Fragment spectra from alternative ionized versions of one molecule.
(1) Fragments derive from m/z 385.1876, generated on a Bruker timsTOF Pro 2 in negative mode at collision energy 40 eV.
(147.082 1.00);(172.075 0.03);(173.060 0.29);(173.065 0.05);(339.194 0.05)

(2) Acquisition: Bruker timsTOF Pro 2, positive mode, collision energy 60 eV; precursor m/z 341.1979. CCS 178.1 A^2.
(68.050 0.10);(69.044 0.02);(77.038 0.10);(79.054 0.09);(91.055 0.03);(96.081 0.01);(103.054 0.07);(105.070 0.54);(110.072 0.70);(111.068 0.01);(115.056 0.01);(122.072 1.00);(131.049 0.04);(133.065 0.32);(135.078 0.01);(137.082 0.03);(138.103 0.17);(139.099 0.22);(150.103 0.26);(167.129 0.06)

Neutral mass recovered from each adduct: 340.1894 from 385.1876 as [M+HCOO]-, 340.1906 from 341.1979 as [M+H]+.
FORMULA	C19H24N4O2
FRAGMENTS	from the [M+H]+ precursor, 150.103 C8H12N3+; 133.065 C9H9O+; 122.072 C6H8N3+; 110.072 C5H8N3+; 105.070 C8H9+
SMILES	C1CC(c2nnc(CNC(=O)CC3CCOc4ccccc43)n2C)C1
